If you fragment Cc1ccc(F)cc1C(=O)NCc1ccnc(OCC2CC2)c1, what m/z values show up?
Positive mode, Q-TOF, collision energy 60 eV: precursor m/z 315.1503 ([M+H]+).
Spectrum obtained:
LARGE, over 30%: [109.0455, 137.0404]
MEDIUM, 5 to 30%: [80.0504, 83.0300]
